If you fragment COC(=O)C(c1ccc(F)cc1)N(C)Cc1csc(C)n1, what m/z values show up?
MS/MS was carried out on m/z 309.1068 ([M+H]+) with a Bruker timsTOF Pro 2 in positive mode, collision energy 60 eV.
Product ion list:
strong (> 30 %): [139.0563 123.0253 109.0456 70.9953]
medium (5–30 %): [112.0224 111.0612 95.0296 91.0549]
weak (≤ 5 %): [83.0294 75.0233]
CCS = 167.5
